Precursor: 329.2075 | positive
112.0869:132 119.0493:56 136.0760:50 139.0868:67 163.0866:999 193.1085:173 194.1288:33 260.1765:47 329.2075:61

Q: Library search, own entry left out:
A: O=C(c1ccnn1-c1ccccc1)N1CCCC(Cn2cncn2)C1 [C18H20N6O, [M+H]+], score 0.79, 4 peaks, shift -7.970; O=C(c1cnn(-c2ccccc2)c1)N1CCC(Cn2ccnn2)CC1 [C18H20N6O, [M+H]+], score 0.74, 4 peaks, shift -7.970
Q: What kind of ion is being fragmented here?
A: [M+H]+
Q: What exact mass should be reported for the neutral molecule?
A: 328.2012
Q: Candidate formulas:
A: C12H24F4N6 (+1.1 ppm), C14H30F2N2O2S (+1.9 ppm), C17H24N6O (-2.9 ppm), C19H33ClS (+3.3 ppm), C10H29N6O4P (+4.4 ppm); 13 CHNOPSFCl formulas within 5 ppm
Q: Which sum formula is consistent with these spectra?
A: C17H24N6O
Q: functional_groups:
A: amide; piperidine; pyrazole
Q: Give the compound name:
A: 2-methyl-3-{3-[(1H-1,2,3-triazol-1-yl)methyl]piperidine-1-carbonyl}-4,5,6,7-tetrahydro-2H-indazole
Q: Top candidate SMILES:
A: Cn1nc2c(c1C(=O)N1CCCC(Cn3ccnn3)C1)CCCC2
Q: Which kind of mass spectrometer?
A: Orbitrap ID-X
Q: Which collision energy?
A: NCE 30
